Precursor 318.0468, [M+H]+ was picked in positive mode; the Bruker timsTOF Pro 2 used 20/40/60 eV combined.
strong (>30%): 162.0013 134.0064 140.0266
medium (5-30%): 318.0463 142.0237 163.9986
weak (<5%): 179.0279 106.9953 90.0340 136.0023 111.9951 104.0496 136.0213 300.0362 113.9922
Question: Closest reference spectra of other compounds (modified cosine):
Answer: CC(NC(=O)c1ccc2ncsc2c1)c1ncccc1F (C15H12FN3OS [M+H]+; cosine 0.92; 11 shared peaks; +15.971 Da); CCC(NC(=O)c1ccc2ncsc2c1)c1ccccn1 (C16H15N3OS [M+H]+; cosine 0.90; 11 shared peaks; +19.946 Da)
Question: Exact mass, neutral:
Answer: 317.0390
Question: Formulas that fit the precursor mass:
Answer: C12H15NO5S2 (+1.1 ppm), C15H12ClN3OS (+1.8 ppm), C9H13F2NO7S (+4.6 ppm), C10H14F3NO3S2 (+8.8 ppm); 70 CHNOPSFCl formulas within 10 ppm
Question: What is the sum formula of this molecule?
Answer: C15H12ClN3OS
Question: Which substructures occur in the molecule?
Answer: amide; benzene ring; pyridine; thiazole; aryl chloride
Question: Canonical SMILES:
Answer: c1(C(C)NC(=O)c2ccc3ncsc3c2)ccc(Cl)cn1
